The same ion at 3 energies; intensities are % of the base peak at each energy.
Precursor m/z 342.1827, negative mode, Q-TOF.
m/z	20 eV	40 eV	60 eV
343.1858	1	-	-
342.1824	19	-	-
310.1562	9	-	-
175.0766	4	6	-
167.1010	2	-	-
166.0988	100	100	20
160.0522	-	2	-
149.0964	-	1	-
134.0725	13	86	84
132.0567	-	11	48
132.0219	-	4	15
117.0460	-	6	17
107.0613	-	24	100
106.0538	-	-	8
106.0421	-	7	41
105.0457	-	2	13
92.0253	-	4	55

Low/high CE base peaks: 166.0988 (C8H12N3O-) / 107.0613 (C6H7N2-).
{"adduct": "[M-H]-", "fragments": "166.0988 C8H12N3O-, 134.0725 C7H8N3-, 132.0567 C7H6N3-, 117.0460 C7H5N2-, 107.0613 C6H7N2-, 106.0421 C5H4N3-, 105.0457 C6H5N2-, 92.0253 C4H2N3-", "formula": "C19H25N3O3", "smiles": "C1(OC)CC(c2ncc[nH]2)N(C(=O)Cc2cccc(OCCC)c2)C1"}
